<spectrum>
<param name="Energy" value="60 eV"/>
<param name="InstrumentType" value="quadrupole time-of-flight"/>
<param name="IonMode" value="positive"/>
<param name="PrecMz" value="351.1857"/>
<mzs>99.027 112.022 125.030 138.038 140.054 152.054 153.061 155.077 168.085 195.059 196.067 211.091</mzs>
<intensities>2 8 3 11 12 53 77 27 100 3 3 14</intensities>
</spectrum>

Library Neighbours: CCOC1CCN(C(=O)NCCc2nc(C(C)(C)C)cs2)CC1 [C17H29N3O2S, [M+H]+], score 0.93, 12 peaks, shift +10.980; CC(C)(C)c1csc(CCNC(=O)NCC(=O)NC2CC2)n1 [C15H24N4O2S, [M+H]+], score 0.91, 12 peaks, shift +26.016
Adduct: [M+H]+
Candidate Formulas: C17H26N4O2S (+2.2 ppm), C13H26N4O7 (-4.9 ppm), C18H27N2O3P (+7.1 ppm), C12H24F2N8S (-8.1 ppm), C14H28Cl2N6 (+9.1 ppm); 45 CHNOPSFCl formulas within 10 ppm
Formula: C17H26N4O2S
Rdbe: 7
Groups: lactam, urea, thiazole
Smiles: CC(C)(C)c1csc(CCNC(=O)N2CC(=O)N(CC3CC3)C2)n1
Name: N-[2-(4-tert-butyl-1,3-thiazol-2-yl)ethyl]-3-(cyclopropylmethyl)-4-oxoimidazolidine-1-carboxamide
